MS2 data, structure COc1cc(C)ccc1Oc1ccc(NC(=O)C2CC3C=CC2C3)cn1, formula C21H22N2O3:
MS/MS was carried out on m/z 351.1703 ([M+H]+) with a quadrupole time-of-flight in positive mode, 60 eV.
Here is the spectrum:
    253.0976 [100%] <C15H13N2O2+>
    122.0730 [72%] <C8H10O+>
    199.0873 [69%] <C12H11N2O+>
    91.0546 [59%] <C7H7+>
    121.0652 [33%] <C8H9O+>
    147.0559 [28%] <C8H7N2O+>
    107.0497 [27%] <C7H7O+>
    92.0620 [27%] <C7H8+>
    200.0697 [23%] <C12H10NO2+>
    92.0498 [21%] <C6H6N+>
    172.0756 [20%] <C11H10NO+>
    187.0877 [20%] <C11H11N2O+>
    215.0820 [19%] <C12H11N2O2+>
    231.1133 [19%] <C13H15N2O2+>
    119.0608 [18%] <C7H7N2+>
    216.0896 [16%] <C12H12N2O2+>
    134.0608 [16%] <C8H8NO+>
    77.0389 [15%] <C6H5+>
